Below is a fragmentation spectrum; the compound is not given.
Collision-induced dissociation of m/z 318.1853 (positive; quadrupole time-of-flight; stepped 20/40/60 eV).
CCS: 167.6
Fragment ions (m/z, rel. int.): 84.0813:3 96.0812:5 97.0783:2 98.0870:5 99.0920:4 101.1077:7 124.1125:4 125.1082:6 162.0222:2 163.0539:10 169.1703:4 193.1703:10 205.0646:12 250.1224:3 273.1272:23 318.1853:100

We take [M+H]+, so the intact neutral weighs 318.1853 - 1.0073 = 317.1780 Da.
Candidates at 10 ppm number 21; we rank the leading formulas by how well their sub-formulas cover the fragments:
C14H27N3O3S +2.2 ppm, 92%
C12H21F2N7O +1.4 ppm, 89%
C15H20FN7 +5.0 ppm, 82%
The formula C14H27N3O3S best accounts for the observed fragments, at +2.2 ppm and RDBE 3.
Working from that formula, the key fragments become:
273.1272 C12H21N2O3S+, loss of dimethylamine or ethylamine (C2H7N)
205.0646 C7H13N2O3S+, loss of C7H15N
193.1703 C12H21N2+, loss of C2H7NO3S
125.1082 C7H13N2+, loss of C7H15NO3S
101.1077 C5H13N2+, loss of C9H15NO3S
ID: CN(C)S(=O)(=O)CC(=O)N1CCCN(C2CCCC2)CC1  FORMULA: C14H27N3O3S
